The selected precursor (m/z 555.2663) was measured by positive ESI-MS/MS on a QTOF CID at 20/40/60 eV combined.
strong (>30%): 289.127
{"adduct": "[2M+Na]+", "formula": "C12H18N4O3", "fragments": "289.127 C12H18N4NaO3+"}
